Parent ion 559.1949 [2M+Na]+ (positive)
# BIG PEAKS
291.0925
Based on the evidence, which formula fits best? C10H15F3N2O3
Instrument: Bruker timsTOF Pro 2
Collision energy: 20 eV
Collision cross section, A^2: 214.3
